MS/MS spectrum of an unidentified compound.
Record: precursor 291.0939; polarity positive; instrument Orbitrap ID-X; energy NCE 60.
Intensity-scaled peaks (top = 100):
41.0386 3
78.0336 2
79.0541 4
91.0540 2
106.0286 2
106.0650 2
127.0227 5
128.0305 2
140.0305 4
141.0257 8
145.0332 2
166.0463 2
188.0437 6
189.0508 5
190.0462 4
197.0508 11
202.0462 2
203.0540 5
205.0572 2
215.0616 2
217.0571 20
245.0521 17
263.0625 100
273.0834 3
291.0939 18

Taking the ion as [M+H]+, the neutral mass is 291.0939 - 1.0073 = 290.0866 Da.
Exam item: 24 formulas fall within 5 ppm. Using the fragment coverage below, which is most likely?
C15H12F2N2O2 -0.2 ppm, 97%
C8H20FN2O4PS +0.3 ppm, 91%
C9H20ClFN2O3S -0.3 ppm, 91%
C6H14F3N6O2P -0.6 ppm, 91%
Top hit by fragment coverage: C15H12F2N2O2 [-0.2 ppm, RDBE 10]
Major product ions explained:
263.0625 C13H9F2N2O2+, loss of ethylene (C2H4)
245.0521 C13H7F2N2O+, loss of C2H6O
217.0571 C12H7F2N2+, loss of C3H6O2
203.0540 C12H7F2N+, loss of C3H6NO2
197.0508 C12H6FN2+, loss of C3H7FO2
Substructures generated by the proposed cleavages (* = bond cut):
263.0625 *C1CC(*)c2c1c(C(=O)O)nn2-c1ccc(F)cc1F
All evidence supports C15H12F2N2O2 with the connectivity C(=O)(O)c1nn(-c2ccc(F)cc2F)c2c1C1CCC2C1.
